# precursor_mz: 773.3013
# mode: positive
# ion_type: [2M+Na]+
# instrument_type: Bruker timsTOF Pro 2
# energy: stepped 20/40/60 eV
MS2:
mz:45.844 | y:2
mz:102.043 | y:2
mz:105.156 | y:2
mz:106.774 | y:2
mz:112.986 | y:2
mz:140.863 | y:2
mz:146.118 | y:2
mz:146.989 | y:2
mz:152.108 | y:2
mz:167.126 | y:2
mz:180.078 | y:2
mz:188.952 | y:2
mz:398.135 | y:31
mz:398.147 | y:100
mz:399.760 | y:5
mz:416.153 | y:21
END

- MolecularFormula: C20H20F3N3O
- Moieties: amide, benzene ring, pyrimidine, trifluoromethyl
- Predicted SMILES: O=C(NC1CCCC1c1ccccc1C(F)(F)F)c1cncnc1C1CC1
- So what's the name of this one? 4-cyclopropyl-N-{2-[2-(trifluoromethyl)phenyl]cyclopentyl}pyrimidine-5-carboxamide
